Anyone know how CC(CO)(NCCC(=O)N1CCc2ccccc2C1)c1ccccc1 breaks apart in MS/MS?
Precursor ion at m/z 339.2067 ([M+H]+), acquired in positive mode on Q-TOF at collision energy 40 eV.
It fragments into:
93.0703 3 C7H9+
105.0703 4 C8H9+
115.0548 6 C9H7+
117.0704 24 C9H9+
134.0970 87 C9H12N+
135.0809 11 C9H11O+
142.0656 8 C10H8N+
160.0762 29 C10H10NO+
176.1075 13 C11H14NO+
188.1076 100 C12H14NO+
205.1342 13 C12H17N2O+
